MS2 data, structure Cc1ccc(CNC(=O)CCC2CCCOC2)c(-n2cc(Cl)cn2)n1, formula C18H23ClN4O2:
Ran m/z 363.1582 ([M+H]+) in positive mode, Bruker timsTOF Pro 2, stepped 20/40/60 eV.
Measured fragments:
> [206.0491,100] <C10H9ClN3+>
> [363.1588,57] <C18H24ClN4O2+>
> [170.0725,21]
> [179.0383,14]
> [171.0799,13]
> [143.0616,8]
> [97.0658,7] <C6H9O+>
> [223.0754,6]
> [116.0508,4]
> [132.0694,4]
> [205.0413,2]
> [145.0768,2] <C9H9N2+>
